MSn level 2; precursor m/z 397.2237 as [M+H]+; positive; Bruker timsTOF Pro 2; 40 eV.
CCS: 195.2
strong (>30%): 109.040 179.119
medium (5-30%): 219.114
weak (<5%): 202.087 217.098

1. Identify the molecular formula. C22H28N4O3
2. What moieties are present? amide; carbamate; benzene ring; pyrazole
3. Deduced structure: CCC(CC)n1nc(C(=O)N2CCc3c(cccc3N3CCOC3=O)C2)cc1C
